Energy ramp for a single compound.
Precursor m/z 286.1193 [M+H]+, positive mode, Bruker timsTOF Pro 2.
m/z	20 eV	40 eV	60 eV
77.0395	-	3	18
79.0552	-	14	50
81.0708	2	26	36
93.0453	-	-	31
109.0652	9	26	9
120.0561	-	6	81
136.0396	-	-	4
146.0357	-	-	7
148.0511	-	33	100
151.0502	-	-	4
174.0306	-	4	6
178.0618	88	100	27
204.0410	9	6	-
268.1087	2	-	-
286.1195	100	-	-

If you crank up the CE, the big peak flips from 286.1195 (C15H16N3O3+) to 148.0511 (C7H6N3O+).
1. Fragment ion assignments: 178.0618 C8H8N3O2+; 148.0511 C7H6N3O+; 120.0561 C6H6N3+; 109.0652 C7H9O+; 81.0708 C6H9+; 79.0552 C6H7+; 77.0395 C6H5+
2. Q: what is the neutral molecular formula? C15H15N3O3
3. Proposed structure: O=C(Nc1nc2cc3c(cc2[nH]1)OCO3)C1C2CCCC21
